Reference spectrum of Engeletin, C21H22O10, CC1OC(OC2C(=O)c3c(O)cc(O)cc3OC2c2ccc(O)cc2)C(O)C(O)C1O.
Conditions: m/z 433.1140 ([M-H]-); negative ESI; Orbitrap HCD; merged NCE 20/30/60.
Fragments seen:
59.0135 36 C2H3O2-
65.0029 48 C4HO-
83.0135 37 C4H3O2-
107.0136 81 C6H3O2-
124.0164 137 C6H4O3-
125.0243 66 C6H5O3-
134.0373 35 C8H6O2-
151.0036 177 C7H3O4-
152.0114 999 C7H4O4-
178.9983 531 C8H3O5-
180.0061 393 C8H4O5-
259.0602 216 C14H11O5-
269.0446 573 C15H9O5-
286.0472 170 C15H10O6-
287.0547 267 C15H11O6-
433.1119 891 C21H21O10-
